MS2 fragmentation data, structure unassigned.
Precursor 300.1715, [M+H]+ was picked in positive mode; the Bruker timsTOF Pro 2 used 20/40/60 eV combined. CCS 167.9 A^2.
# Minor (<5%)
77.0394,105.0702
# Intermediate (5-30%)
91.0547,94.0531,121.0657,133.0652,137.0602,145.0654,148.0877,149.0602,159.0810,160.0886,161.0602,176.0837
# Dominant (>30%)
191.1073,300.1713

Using [M+H]+, the arithmetic 300.1715 - 1.0073 gives 299.1642 Da for M.
Within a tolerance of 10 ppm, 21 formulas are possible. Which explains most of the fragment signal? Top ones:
C14H22FN3O3 -1.0 ppm, 84%
C15H26NO3P -2.7 ppm, 77%
C17H21N3O2 +2.8 ppm, 100%
C12H22ClN7 +5.7 ppm, 96%
C14H25N3O2S -8.4 ppm, 84%
Top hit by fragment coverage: C17H21N3O2 [+2.8 ppm, RDBE 9]
So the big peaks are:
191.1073 C12H15O2+, loss of C5H7N3
161.0602 C10H9O2+, loss of C7H13N3
160.0886 C9H10N3+, loss of C8H12O2
149.0602 C9H9O2+, loss of C8H13N3
148.0877 C8H10N3+, loss of C9H12O2
145.0654 C10H9O+, loss of C7H13N3O
137.0602 C8H9O2+, loss of C9H13N3
121.0657 C8H9O+, loss of C9H13N3O
91.0547 C7H7+, loss of C10H15N3O2; benzyl/tropylium
The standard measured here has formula C17H21N3O2 and structure n1cccnc1CN1CCCC1c1cc(OC)ccc1OC.
